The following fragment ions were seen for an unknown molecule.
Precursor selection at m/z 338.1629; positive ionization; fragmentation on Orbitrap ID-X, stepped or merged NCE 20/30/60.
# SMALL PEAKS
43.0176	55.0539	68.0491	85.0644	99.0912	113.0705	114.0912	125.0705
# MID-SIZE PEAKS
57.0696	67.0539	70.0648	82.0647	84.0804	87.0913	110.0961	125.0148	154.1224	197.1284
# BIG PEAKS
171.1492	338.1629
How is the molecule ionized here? [M+H]+
Anyone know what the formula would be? C17H24ClN3O2
Proposed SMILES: O=C(NCc1ccc(Cl)cc1)NC1CCN(C2CCOCC2)C1
